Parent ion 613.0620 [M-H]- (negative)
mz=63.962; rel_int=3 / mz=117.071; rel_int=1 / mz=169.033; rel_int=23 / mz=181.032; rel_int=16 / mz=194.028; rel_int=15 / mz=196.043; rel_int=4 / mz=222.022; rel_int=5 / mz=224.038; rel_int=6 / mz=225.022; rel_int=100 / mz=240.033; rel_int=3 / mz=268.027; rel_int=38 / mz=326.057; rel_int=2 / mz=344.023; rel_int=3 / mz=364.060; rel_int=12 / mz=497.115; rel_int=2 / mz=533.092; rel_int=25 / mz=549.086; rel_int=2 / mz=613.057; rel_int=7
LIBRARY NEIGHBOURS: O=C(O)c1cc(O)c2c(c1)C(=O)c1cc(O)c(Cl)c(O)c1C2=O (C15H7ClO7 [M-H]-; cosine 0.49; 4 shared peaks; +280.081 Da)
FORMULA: C29H24Cl2N2O7S
FRAGMENTS: 224.038 C10H10NO3S-, 222.022 C10H8NO3S-, 194.028 C9H8NO2S-, 181.032 C9H9O2S-, 169.033 C8H9O2S-
CLASS: Carboxylic acids and derivatives / Amino acids, peptides, and analogues
GROUPS: carboxylic acid; amide; sulfone; benzene ring; furan; aryl chloride
SMILES: CS(=O)(=O)c1cccc(CC(NC(=O)c2c(Cl)cc3c(c2Cl)CCN(C(=O)c2ccc4ccoc4c2)C3)C(=O)O)c1
NAME: Lifitegrast
INSTRUMENT: Orbitrap ID-X
COLLISION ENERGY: 30% (normalized)
